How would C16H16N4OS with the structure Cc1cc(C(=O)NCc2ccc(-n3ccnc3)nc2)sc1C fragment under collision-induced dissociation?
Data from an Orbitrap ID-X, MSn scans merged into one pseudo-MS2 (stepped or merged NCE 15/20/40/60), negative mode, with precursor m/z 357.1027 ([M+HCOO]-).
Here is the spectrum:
311.0965[100]
199.0620[18]
144.0567[23]
111.0274[59]
96.0039[6]
70.9960[13]
67.0301[17]
44.9977[28]
41.9983[4]
